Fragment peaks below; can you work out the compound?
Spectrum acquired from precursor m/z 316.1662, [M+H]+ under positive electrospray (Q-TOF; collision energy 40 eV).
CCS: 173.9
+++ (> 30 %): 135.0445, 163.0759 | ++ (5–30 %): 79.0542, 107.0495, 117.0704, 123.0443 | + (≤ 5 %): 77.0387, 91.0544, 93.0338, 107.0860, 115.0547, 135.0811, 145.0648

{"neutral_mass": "315.1583", "precursor_ion": "C17H22N3O3+", "fragments": "163.0759 C10H11O2+; 135.0445 C8H7O2+; 123.0443 C7H7O2+; 117.0704 C9H9+; 107.0495 C7H7O+; 91.0544 C7H7+; 79.0542 C6H7+; 77.0387 C6H5+", "diagnostic_ions": "91.0544 = benzyl/tropylium, 77.0387 = phenyl", "formula": "C17H21N3O3", "rdbe": "9", "groups": "alcohol; secondary amine; benzene ring; pyrazole", "smiles": "OC1CC(NCc2cccc3c2OCCCO3)C1n1cccn1"}
